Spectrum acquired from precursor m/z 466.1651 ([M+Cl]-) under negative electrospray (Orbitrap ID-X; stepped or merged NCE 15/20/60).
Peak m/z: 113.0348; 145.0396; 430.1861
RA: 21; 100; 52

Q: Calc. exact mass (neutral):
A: 431.1957
Q: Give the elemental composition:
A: C24H25N5O3
Q: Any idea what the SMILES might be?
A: C(C)(NC(=O)C(C)n1cnc2ccccc2c1=O)C(=O)NCCc1c[nH]c2ccccc12
